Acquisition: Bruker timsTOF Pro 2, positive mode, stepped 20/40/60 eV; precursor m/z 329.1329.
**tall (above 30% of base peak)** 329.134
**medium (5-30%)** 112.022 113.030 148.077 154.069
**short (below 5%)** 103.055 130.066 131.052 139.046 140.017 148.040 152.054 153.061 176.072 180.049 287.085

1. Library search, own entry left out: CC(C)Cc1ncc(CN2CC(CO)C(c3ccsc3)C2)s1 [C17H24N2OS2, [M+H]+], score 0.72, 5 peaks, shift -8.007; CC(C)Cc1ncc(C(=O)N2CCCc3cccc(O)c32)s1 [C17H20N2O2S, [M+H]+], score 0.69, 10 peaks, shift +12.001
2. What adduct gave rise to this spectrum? [M+H]+
3. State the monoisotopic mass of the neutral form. 328.1245
4. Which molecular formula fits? C18H20N2O2S
5. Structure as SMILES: Cc1nc(CC2CC2)sc1C(=O)N1CCCc2cccc(O)c21
